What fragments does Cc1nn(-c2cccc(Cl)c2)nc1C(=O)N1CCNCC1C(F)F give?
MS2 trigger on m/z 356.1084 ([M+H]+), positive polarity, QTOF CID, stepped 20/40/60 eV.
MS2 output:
99.000 5
111.000 12 C6H4Cl+
115.029 3
123.000 3
123.995 5
137.016 3
151.006 16
220.028 100 C10H7ClN3O+
263.070 7 C12H12ClN4O+
356.109 25 C15H17ClF2N5O+
